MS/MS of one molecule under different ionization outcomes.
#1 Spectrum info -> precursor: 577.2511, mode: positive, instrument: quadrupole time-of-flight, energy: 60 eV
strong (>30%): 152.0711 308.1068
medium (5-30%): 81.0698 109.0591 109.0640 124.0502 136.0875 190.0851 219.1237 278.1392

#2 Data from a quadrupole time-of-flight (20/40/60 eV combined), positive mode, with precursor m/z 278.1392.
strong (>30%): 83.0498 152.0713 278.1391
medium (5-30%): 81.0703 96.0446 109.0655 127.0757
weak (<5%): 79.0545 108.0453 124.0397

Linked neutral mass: 277.1309 from 577.2511 as [2M+Na]+; 277.1319 from 278.1392 as [M+H]+
formula	C15H19NO4
fragments	from the [M+H]+ precursor, 152.0713 C8H10NO2+; 127.0757 C7H11O2+; 96.0446 C5H6NO+; 83.0498 C5H7O+; 81.0703 C6H9+
smiles	O=C(CCC1CCOC1)Nc1cccc2c1OCCO2
